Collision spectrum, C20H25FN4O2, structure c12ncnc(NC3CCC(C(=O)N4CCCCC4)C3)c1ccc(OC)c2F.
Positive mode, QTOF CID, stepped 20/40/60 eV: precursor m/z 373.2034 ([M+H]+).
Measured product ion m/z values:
112.076 8
151.055 6
179.050 12
194.073 48
220.052 6
260.120 13
288.115 33
373.205 100
